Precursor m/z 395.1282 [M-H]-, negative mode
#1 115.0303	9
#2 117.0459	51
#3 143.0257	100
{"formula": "C21H21ClN4O2", "precursor_ion": "C21H20ClN4O2-", "smiles": "CCc1ccc(N2CCN(C(=O)C(=O)Nc3ccc(C#N)cc3)CC2)cc1Cl", "instrument": "Bruker timsTOF Pro 2", "collision_energy": "60 eV", "ccs": "207.6"}
